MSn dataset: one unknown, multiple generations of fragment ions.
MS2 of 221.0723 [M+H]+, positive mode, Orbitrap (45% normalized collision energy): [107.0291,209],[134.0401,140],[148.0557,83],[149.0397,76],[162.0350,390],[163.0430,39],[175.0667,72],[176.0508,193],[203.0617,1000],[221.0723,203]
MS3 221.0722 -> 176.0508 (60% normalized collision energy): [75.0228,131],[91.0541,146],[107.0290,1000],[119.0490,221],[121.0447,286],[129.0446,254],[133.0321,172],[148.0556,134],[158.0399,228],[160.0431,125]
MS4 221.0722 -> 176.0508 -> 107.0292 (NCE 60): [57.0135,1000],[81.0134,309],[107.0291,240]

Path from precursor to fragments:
C11H10FN2O2+ -(CH3NO)-> C10H7FNO+ -(C3H3NO)-> C7H4F+
Formula: C11H9FN2O2
Smiles: Cn1cncc1-c1cc(F)ccc1C(=O)O
